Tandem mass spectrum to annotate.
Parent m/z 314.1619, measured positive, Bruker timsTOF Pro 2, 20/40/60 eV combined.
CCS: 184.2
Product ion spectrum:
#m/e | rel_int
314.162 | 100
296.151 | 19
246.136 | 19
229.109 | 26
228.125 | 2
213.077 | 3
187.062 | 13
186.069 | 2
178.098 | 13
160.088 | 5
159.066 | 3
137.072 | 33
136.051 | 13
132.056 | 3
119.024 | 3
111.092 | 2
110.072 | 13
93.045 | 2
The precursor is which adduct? [M+H]+
Elemental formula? C16H19N5O2
Candidate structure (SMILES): CC(C)c1cc(C(=O)Nc2ccc(NC(=O)C3CC3)nc2)n[nH]1
